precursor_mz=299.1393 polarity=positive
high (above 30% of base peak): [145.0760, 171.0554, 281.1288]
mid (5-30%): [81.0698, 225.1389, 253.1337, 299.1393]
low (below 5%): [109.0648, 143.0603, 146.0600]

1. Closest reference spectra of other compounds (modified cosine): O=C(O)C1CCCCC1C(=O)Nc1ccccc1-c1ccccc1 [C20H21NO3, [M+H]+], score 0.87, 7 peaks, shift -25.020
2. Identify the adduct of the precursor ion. [M+H]+
3. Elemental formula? C17H18N2O3
4. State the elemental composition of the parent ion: C17H19N2O3+
5. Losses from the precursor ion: H2O (water) to 281.1288; CH2O2 (formic acid (or H2O + CO)) to 253.1337
6. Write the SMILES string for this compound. O=C(O)C1CCCCC1C(=O)Nc1cnc2ccccc2c1
7. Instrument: Orbitrap ID-X
8. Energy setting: NCE 45%
